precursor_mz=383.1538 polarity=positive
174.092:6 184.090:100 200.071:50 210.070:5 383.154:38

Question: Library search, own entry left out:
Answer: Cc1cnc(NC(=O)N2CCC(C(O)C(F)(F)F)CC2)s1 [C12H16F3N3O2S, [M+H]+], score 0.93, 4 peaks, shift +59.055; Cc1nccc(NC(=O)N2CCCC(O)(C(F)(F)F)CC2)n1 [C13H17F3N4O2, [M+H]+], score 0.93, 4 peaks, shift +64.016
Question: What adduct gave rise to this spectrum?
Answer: [M+H]+
Question: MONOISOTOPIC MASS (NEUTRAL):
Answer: 382.1463
Question: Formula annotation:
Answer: C20H22N4O2S
Question: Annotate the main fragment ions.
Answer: 210.070 C9H12N3OS+, 200.071 C12H10NO2+, 184.090 C8H14N3S+, 174.092 C11H12NO+
Question: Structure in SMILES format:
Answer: Cc1oc(-c2ccccc2)nc1CC(=O)Nc1ncc(C2CCNCC2)s1
Question: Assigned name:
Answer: 2-(5-methyl-2-phenyl-1,3-oxazol-4-yl)-N-[5-(piperidin-4-yl)-1,3-thiazol-2-yl]acetamide
Question: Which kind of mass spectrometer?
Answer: Orbitrap ID-X
Question: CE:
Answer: NCE 20%
